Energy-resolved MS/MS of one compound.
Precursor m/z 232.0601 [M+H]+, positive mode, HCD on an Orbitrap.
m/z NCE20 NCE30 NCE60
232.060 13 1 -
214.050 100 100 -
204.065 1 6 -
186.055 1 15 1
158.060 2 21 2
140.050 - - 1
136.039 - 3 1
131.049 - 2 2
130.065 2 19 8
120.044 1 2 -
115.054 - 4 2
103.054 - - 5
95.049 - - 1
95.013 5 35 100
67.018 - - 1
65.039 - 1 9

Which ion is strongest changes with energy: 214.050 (C12H8NO3+) at the low end, 95.013 (C5H3O2+) at the high end.
{"formula": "C12H9NO4", "smiles": "c1cc(NC(=O)c2ccco2)cc(C(=O)O)c1", "name": "3-(furan-2-amido)benzoic acid"}
